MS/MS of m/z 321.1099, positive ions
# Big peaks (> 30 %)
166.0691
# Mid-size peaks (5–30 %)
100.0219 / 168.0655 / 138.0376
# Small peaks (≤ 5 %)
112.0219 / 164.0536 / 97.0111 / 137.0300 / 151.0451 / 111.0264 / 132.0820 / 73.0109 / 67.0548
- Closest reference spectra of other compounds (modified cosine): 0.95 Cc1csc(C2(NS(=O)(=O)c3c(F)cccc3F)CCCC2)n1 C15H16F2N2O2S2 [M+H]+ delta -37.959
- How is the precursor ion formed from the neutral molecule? [M+H]+
- Which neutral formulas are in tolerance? C16H20N2OS2 (+2.9 ppm), C10H22FO8P (-3.2 ppm), C15H19F3O2S (-9.9 ppm), C11H10F2N10 (-9.9 ppm); 72 CHNOPSFCl formulas within 10 ppm
- Based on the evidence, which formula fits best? C16H20N2OS2
- Give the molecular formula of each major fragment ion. 166.0691 C9H12NS+; 138.0376 C7H8NS+; 112.0219 C5H6NS+; 100.0219 C4H6NS+
- Compound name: N-[1-(4-methyl-1,3-thiazol-2-yl)cyclopentyl]-3-(thiophen-3-yl)propanamide
- Structure, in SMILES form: Cc1csc(C2(NC(=O)CCc3ccsc3)CCCC2)n1
- MS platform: Bruker timsTOF Pro 2
- CE: 40 eV
- CCS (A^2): 168.8
